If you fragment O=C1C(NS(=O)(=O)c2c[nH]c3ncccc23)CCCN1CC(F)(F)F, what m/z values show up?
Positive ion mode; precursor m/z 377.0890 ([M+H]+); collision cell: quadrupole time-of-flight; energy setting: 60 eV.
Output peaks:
78.0344 85 C5H4N+
90.0339 47 C6H4N+
117.0450 244 C7H5N2+
118.0527 166 C7H6N2+
133.0400 999
152.0686 98 C6H9F3N+
CCS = 178.9
